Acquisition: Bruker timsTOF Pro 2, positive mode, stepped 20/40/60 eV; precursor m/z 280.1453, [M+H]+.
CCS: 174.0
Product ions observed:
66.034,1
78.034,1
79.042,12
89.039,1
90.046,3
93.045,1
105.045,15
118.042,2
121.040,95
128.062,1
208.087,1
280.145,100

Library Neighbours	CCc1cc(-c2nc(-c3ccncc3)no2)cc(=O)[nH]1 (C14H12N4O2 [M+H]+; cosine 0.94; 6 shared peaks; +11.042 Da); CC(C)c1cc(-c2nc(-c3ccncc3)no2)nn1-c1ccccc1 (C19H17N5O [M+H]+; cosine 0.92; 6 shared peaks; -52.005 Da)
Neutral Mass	279.1372
Formula	C17H17N3O
Precursor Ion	C17H18N3O+
Fragments	79.042 C5H5N+
Name	4-{5-[2-(2-methylpropyl)phenyl]-1,2,4-oxadiazol-3-yl}pyridine
Smiles	CC(C)Cc1ccccc1-c1nc(-c2ccncc2)no1
